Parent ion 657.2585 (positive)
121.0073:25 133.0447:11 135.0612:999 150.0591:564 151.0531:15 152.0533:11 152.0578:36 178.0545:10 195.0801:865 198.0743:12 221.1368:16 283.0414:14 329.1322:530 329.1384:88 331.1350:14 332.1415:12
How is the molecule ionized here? [2M+H]+. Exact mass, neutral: 328.1257. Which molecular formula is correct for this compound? C15H21FN2O3S. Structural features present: amide; sulfonamide; benzene ring; aryl fluoride. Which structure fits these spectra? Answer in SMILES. CCCCS(=O)(=O)NCC(=O)NC1CCc2c(F)cccc21. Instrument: Bruker timsTOF Pro 2. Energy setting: stepped 20/40/60 eV. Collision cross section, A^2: 248.8.
